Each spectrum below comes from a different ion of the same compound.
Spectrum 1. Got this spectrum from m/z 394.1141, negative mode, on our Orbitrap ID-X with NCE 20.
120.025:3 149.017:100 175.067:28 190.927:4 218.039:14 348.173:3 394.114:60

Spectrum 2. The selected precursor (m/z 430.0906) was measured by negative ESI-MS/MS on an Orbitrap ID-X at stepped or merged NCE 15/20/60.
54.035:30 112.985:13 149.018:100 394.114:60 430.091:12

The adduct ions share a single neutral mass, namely 395.1214 from 394.1141 as [M-H]-; 395.1212 from 430.0906 as [M+Cl]-.
1. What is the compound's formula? C20H18FN5OS
2. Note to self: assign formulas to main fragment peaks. from the [M-H]- precursor, 218.039 C10H8N3OS-; 175.067 C10H8FN2-; 149.017 C7H5N2S-
3. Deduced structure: Cn1nc(-c2ccc(F)cc2)cc1C(=O)NCCn1ccc(-c2ccsc2)n1
